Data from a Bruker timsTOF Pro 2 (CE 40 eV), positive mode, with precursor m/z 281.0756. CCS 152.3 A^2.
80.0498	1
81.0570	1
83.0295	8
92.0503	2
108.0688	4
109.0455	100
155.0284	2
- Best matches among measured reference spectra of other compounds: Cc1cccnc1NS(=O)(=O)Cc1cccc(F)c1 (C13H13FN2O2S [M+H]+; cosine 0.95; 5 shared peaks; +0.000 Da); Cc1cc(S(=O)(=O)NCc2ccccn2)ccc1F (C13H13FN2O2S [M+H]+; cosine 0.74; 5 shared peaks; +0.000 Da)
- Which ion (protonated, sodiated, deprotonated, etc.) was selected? [M+H]+
- Which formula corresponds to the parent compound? C13H13FN2O2S
- Inferred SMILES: Cc1cccc(NS(=O)(=O)Cc2cccc(F)c2)n1
- Common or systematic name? 1-(3-fluorophenyl)-N-(6-methylpyridin-2-yl)methanesulfonamide
